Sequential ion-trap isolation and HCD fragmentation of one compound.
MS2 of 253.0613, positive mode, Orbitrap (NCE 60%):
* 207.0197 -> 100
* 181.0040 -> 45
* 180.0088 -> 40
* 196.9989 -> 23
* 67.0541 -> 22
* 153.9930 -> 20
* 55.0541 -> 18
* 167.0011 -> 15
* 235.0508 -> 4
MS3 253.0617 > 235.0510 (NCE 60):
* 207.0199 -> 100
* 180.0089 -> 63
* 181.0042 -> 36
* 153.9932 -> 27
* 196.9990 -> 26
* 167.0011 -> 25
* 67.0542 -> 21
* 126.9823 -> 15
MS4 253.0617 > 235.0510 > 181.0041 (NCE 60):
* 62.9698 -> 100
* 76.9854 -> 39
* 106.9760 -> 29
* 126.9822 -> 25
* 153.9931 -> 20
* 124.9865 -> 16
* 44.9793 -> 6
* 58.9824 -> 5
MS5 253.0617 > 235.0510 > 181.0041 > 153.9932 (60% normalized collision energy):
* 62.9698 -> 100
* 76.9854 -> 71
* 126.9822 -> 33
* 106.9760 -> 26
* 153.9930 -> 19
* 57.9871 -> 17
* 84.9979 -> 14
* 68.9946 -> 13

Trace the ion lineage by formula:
C9H12F3N2OS+ -(H2O)-> C9H10F3N2S+ -(C4H6)-> C5H4F3N2S+ -(CHN)-> C4H3F3NS+
Adduct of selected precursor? [M+H]+. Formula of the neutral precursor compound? C9H11F3N2OS. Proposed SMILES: c1(N2CCCC(O)C2)ncc(C(F)(F)F)s1.
